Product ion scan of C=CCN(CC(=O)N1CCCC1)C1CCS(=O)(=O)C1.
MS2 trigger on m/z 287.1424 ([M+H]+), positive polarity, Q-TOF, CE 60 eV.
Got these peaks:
strong [> 30 %]: m/z 70.0664 [C4H8N+]	82.0657 [C5H8N+]	84.0822 [C5H10N+]	148.0434 [C5H10NO2S+]	188.0748 [C8H14NO2S+]
medium [5–30 %]: m/z 68.0504 [C4H6N+]	80.0509 [C5H6N+]	119.0160 [C4H7O2S+]
Ion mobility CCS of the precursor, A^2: 165.0
